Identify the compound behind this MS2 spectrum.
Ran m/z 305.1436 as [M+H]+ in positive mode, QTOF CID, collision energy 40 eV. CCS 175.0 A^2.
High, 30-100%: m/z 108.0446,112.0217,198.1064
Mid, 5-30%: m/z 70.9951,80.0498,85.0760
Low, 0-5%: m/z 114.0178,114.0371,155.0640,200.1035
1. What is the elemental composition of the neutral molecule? C15H20N4OS
2. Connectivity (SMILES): Cc1nc(CN2CCN(C(=O)c3c[nH]cc3C)CC2)cs1
